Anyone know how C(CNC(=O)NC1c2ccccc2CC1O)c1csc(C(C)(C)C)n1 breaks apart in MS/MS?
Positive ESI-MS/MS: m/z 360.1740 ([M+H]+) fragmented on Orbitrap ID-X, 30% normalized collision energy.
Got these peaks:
m/z|I(rel)
133.0649|0.142
150.0914|0.032
168.0843|0.028
185.1109|0.139
211.0900|1.000
